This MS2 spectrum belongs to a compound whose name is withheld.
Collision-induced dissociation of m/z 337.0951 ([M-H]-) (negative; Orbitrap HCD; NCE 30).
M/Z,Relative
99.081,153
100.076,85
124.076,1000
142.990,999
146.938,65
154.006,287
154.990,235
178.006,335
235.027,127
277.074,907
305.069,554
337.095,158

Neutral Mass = 338.1033
Precursor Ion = C16H18ClN2O4-
Fragments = 305.069 C15H14ClN2O3-, 277.074 C14H14ClN2O2-, 235.027 C11H8ClN2O2-, 178.006 C9H5ClNO-, 154.006 C7H5ClNO-, 124.076 C7H10NO-, 100.076 C5H10NO-, 99.081 C6H11O-
Neutral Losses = CH4O (methanol) to 305.069
Formula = C16H19ClN2O4
Rdbe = 8
Groups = ester, amide, alcohol, methoxy, benzene ring, aryl chloride
Smiles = c1ccc(C(=O)N2N=C(C(=O)OC)CC2(O)C(C)(C)C)cc1Cl
